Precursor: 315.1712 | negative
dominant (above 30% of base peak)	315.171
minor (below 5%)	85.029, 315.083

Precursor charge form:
[M-H]-
Formula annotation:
C18H24N2O3
Enter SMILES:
CCc1ccc(O)c(C(=O)N2CCC(NC(=O)C3CC3)CC2)c1
Instrument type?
Orbitrap ID-X
Which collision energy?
NCE 20
